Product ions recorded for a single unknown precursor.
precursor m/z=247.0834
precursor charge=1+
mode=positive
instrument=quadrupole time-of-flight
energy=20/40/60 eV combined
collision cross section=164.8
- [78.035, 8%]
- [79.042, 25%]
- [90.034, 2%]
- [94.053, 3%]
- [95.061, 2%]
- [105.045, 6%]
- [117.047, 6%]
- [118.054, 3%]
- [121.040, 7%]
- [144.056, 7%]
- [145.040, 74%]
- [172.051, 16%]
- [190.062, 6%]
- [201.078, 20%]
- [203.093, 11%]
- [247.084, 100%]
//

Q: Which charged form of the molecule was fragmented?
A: [M+H]+
Q: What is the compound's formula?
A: C11H10N4O3
Q: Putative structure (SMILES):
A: O=C(O)CNC(=O)c1cnn(-c2cccnc2)c1
